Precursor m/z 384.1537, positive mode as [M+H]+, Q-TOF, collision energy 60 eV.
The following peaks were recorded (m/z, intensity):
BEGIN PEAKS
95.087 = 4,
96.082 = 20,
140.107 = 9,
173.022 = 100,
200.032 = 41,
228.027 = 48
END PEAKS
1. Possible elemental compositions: C10H22ClF4N7O2 (+1.2 ppm), C18H20F3N3O3 (+2.0 ppm), C22H23FNO2P (+3.6 ppm), C26H19F2N (-5.6 ppm), C17H22FN3O6 (-7.4 ppm); 100 CHNOPSFCl formulas within 10 ppm
2. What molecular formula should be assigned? C18H20F3N3O3
3. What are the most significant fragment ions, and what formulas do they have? 228.027 C10H5F3NO2+; 200.032 C9H5F3NO+; 96.082 C6H10N+
4. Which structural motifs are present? amide; benzene ring; indole; piperidine; trifluoromethyl
5. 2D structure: NC(=O)CCC1CCCN(C(=O)c2cc3ccc(OC(F)(F)F)cc3[nH]2)C1
